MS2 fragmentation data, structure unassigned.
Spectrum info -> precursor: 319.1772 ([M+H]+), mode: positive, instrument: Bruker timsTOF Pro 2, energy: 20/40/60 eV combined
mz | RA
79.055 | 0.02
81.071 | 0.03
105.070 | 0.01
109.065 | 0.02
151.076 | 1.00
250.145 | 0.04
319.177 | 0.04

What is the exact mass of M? 318.1692. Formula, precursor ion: C16H23N4O3+. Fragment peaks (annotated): 250.145 C14H20NO3+; 151.076 C9H11O2+. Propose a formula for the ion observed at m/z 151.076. C9H11O2+. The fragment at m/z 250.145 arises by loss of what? C2H3N3. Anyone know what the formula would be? C16H22N4O3. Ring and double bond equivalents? 8. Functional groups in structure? amide, morpholine, furan. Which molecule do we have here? 4-[2-methyl-5-(propan-2-yl)furan-3-carbonyl]-2-[(1H-1,2,3-triazol-1-yl)methyl]morpholine. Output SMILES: Cc1oc(C(C)C)cc1C(=O)N1CCOC(Cn2ccnn2)C1.
